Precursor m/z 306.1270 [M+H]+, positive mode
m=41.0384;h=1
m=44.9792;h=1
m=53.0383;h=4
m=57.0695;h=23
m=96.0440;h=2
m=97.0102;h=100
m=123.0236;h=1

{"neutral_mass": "305.1198", "candidate_formulas": "C15H19N3O2S (-0.2 ppm), C13H13F2N7 (-1.1 ppm), C10H22F2NO5P (-2.1 ppm), C10H19F4N3OS (+4.0 ppm), C8H22ClFN5O2P (+4.4 ppm); 22 CHNOPSFCl formulas within 5 ppm", "formula": "C15H19N3O2S", "diagnostic_ions": "57.0695 = butyl cation", "rdbe": "8", "smiles": "CC(C)(C)c1noc(C2CC(=O)N(Cc3cccs3)C2)n1", "instrument": "Orbitrap ID-X", "collision_energy": "NCE 60"}
